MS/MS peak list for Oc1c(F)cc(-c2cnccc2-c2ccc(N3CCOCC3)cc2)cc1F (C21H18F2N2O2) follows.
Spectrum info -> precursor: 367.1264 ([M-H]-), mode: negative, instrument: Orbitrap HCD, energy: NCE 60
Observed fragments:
strong (>30%): 295.0778 296.0757 309.0829 321.0836 323.0986 367.1250
medium (5-30%): 289.0773
